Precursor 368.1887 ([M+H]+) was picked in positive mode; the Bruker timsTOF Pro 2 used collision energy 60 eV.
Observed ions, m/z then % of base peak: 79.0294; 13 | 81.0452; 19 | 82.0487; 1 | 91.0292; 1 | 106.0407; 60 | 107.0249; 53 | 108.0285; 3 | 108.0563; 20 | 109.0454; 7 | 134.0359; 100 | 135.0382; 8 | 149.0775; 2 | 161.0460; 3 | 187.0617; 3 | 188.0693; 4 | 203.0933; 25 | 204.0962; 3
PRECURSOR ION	C20H23FN5O+
FRAGMENTS	203.0933 C10H11N4O+, 188.0693 C9H8N4O+, 187.0617 C9H7N4O+, 109.0454 C7H6F+, 81.0452 C4H5N2+, 79.0294 C4H3N2+
DIAGNOSTIC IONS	109.0454 = fluorobenzyl
FORMULA	C20H22FN5O
GROUPS	urea, benzene ring, pyridine, aryl fluoride
SMILES	CC(C)c1nnc2ccc(NC(=O)NC3CC(c4cccc(F)c4)C3)cn12
NAME	1-[3-(propan-2-yl)-[1,2,4]triazolo[4,3-a]pyridin-6-yl]-3-[(1r,3r)-3-(3-fluorophenyl)cyclobutyl]urea
